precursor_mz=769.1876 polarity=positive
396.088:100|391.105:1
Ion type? [2M+Na]+. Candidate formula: C19H19NO5S. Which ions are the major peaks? 396.088 C19H19NNaO5S+. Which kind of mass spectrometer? Bruker timsTOF Pro 2. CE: 20 eV. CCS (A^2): 251.6.
